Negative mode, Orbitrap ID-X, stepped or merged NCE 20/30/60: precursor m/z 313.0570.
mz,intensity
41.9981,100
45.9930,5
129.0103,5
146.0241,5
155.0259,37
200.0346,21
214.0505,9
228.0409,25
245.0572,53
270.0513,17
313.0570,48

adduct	[M-H]-
formula	C14H10N4O5
fragments	270.0513 C13H8N3O4-; 228.0409 C11H6N3O3-; 129.0103 C7HN2O-; 45.9930 NO2-; 41.9981 CNO-
neutral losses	CHNO (isocyanic acid) to 270.0513
rdbe	12
name	dantrolene
smiles	O=C1CN(N=Cc2ccc(-c3ccc([N+](=O)[O-])cc3)o2)C(=O)N1
